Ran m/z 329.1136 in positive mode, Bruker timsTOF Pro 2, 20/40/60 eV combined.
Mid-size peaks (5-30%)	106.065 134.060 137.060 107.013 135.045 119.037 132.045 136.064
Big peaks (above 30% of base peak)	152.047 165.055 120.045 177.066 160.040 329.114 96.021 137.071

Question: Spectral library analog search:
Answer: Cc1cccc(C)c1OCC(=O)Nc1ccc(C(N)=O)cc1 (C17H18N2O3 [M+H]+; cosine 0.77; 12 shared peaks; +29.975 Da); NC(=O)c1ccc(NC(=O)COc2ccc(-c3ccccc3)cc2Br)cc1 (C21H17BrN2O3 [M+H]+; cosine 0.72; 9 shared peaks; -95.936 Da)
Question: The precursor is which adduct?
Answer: [M+H]+
Question: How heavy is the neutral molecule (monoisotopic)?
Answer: 328.1059
Question: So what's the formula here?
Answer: C17H16N2O5
Question: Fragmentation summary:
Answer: 177.066 C9H9N2O2+; 165.055 C9H9O3+; 160.040 C9H6NO2+; 152.047 C8H8O3+; 120.045 C7H6NO+
Question: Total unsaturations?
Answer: 11
Question: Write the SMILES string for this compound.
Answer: NC(=O)c1ccc(NC(=O)COc2ccc3c(c2)OCCO3)cc1
